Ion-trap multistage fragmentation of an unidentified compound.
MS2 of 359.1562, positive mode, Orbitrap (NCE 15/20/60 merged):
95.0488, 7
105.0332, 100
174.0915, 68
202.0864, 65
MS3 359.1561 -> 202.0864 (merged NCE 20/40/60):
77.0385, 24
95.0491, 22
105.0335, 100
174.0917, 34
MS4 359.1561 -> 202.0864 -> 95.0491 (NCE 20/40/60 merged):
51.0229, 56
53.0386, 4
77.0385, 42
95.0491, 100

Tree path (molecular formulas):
C20H21F2N2O2+ -(C8H9F2N)-> C12H12NO2+ -(C6H5NO)-> C6H7O+
1. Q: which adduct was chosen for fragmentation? [M+H]+
2. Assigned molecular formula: C20H20F2N2O2
3. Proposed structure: c1ccc(F)c(CCNC(=O)C2CCCN2C(=O)c2ccccc2)c1F
